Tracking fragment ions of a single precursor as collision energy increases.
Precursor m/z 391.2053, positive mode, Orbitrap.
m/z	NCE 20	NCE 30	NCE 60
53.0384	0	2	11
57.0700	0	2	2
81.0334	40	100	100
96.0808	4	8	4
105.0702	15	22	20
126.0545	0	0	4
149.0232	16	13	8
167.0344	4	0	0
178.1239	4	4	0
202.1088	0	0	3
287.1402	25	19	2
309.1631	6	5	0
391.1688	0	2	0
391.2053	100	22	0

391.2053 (C21H31N2O3S+) is most intense at low collision energy but is overtaken by 81.0334 (C5H5O+) at high collision energy.
Which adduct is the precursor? [M+H]+. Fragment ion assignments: 81.0334 C5H5O+; 53.0384 C4H5+. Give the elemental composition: C21H30N2O3S. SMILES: Cc1cc(C)c(C)c(S(=O)(=O)NCC2CCN(Cc3ccco3)CC2)c1C.
